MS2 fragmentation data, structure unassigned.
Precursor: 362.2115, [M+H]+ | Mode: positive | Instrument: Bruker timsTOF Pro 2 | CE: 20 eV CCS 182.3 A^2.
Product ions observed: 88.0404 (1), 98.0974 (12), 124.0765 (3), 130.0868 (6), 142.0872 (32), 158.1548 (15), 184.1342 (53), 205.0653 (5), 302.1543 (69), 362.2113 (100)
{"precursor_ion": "C16H32N3O4S+", "fragments": "302.1543 C13H24N3O3S+, 184.1342 C10H18NO2+, 158.1548 C9H20NO+, 142.0872 C7H12NO2+, 98.0974 C6H12N+", "formula": "C16H31N3O4S", "groups": "sulfonamide, urea, pyrrolidine", "smiles": "C1(OCCC)CCCN(C(=O)NCC2CCN(S(C)(=O)=O)C2)CC1"}
